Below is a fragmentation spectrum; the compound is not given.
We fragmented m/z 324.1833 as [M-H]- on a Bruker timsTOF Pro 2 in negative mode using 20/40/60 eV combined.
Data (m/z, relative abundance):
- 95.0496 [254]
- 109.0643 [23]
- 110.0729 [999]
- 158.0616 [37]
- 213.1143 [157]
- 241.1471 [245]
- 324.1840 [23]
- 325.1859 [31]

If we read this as [M-H]-, the neutral should be 324.1833 + 1.0073 = 325.1906 Da.
Within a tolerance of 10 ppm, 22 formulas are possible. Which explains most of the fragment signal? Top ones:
C18H23N5O +1.0 ppm, 98%
C16H28N3O2P -4.1 ppm, 98%
C18H28FNOS +9.3 ppm, 98%
Rather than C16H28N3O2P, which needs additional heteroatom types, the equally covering C18H23N5O is selected (+1.0 ppm, RDBE 10).
What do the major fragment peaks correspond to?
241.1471 C14H17N4-, loss of C4H5NO
213.1143 C12H13N4-, loss of C6H9NO
158.0616 C10H8NO-, loss of C8H14N4
110.0729 C5H8N3-, loss of C13H14N2O
Structure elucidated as CCc1nnc2n1CCN(C(C(=O)NC1CC1)c1ccccc1)C2; its formula is C18H23N5O.
